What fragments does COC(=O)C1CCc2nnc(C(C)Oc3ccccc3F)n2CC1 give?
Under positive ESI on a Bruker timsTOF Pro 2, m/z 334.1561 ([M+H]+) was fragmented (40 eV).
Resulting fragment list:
Minor (<5%) | 82.052; 208.109
Intermediate (5-30%) | 122.072; 150.103; 162.103
Dominant (>30%) | 136.087; 137.095; 164.119; 222.125; 223.132
